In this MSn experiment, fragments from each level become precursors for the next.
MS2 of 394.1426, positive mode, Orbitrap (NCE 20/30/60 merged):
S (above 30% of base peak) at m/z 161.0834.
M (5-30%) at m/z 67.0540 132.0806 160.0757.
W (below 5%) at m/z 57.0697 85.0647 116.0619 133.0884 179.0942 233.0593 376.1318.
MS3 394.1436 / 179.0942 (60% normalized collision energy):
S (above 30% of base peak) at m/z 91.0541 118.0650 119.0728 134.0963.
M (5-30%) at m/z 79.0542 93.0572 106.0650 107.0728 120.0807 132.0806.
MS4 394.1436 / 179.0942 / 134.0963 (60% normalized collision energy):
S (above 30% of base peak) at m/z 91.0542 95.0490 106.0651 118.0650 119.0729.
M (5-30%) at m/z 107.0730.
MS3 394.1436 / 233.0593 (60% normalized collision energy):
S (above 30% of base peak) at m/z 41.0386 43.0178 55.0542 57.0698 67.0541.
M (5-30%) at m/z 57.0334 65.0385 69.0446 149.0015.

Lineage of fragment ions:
C18H24N3O5S+, minus C8H11N2O3S gives C10H13NO2+, minus CHO2 gives C9H12N+
1. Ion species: [M+H]+
2. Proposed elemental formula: C18H23N3O5S
3. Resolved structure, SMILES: CN(c1cccc(CCC(=O)O)c1)S(=O)(=O)c1cnn(C2CCOCC2)c1
